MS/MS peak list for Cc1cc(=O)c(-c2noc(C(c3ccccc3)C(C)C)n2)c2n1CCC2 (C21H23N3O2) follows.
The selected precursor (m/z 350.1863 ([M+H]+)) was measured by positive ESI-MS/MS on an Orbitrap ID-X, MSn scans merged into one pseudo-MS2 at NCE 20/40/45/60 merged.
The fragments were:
[65.039 = 0.13 | 66.034 = 0.14 | 91.054 = 0.26 | 107.060 = 0.14 | 162.066 = 0.60 | 163.087 = 0.18 | 175.087 = 0.28 | 190.097 = 1.00]
